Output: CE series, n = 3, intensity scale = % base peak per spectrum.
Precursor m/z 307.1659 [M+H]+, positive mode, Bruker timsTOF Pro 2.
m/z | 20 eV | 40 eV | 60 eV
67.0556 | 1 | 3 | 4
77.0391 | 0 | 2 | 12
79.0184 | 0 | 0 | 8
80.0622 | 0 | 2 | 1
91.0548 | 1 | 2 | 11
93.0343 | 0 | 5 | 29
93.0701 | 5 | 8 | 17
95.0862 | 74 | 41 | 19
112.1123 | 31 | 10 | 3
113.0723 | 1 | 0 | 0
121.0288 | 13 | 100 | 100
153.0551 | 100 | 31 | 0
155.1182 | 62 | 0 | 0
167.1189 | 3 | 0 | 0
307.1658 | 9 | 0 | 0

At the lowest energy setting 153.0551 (C8H9O3+) is the base peak; at the highest, 121.0288 (C7H5O2+) is.
{"fragments": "155.1182 C8H15N2O+, 153.0551 C8H9O3+, 121.0288 C7H5O2+, 112.1123 C7H14N+, 95.0862 C7H11+, 93.0701 C7H9+, 93.0343 C6H5O+, 91.0548 C7H7+", "formula": "C16H22N2O4", "smiles": "COC(=O)c1cc(CNC(=O)NC(C2CC2)C2CC2)oc1C"}
